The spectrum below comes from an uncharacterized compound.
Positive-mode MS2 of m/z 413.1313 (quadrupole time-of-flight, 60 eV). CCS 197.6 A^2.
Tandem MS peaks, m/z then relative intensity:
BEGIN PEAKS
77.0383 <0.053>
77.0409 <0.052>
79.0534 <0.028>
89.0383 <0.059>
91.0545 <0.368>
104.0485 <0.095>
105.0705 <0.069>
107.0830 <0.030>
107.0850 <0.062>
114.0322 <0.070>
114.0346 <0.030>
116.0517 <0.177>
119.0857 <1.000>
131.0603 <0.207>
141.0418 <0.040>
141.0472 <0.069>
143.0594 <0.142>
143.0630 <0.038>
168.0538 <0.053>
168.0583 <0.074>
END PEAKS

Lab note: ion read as [M+Na]+, so M = 413.1313 - 22.9892 = 390.1421 Da.
137 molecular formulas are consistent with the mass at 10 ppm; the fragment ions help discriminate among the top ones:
C13H23N6O6P +1.1 ppm, 100%
C18H17F3N6O +1.2 ppm, 100%
C15H27ClN6S2 -1.6 ppm, 100%
C15H18F4N6O2 -1.7 ppm, 100%
C20H23FN2O3S +1.9 ppm, 100%
No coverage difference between C20H23FN2O3S and C13H23N6O6P was observed; formula = C20H23FN2O3S (+1.9 ppm, RDBE 10).
Observed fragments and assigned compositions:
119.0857 C9H11+, loss of C11H12FN2NaO3S
107.0850 C8H11+, loss of C12H12FN2NaO3S
104.0485 C7H6N+, loss of C13H17FNNaO3S
91.0545 C7H7+, loss of C13H16FN2NaO3S; benzyl/tropylium
89.0383 C7H5+, loss of C13H18FN2NaO3S
77.0383 C6H5+, loss of C14H18FN2NaO3S; phenyl
Cleavage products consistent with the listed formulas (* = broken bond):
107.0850 *C(*)Cc1ccccc1
91.0545 *Cc1ccccc1
89.0383 *Cc1ccccc1
77.0383 *c1ccccc1
So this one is N-[2-(4-benzylpiperidine-1-carbonyl)-4-fluorophenyl]methanesulfonamide, C20H23FN2O3S, with SMILES CS(=O)(=O)Nc1ccc(F)cc1C(=O)N1CCC(Cc2ccccc2)CC1.
